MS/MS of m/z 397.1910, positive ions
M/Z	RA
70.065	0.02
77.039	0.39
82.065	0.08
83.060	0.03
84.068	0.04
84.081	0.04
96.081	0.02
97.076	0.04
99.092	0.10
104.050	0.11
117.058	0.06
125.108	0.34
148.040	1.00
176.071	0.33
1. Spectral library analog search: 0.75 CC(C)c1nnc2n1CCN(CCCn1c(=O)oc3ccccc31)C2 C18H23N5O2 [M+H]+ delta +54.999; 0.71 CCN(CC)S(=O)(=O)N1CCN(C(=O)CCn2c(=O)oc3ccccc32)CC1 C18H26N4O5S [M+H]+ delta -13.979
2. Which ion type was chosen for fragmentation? [M+H]+
3. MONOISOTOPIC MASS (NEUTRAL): 396.1831
4. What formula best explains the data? C18H28N4O4S
5. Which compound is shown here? N,N-diethyl-4-[3-(2-oxo-2,3-dihydro-1,3-benzoxazol-3-yl)propyl]piperazine-1-sulfonamide
6. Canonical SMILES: CCN(CC)S(=O)(=O)N1CCN(CCCn2c(=O)oc3ccccc32)CC1
7. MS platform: Bruker timsTOF Pro 2
8. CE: 60 eV
9. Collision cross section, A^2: 193.4
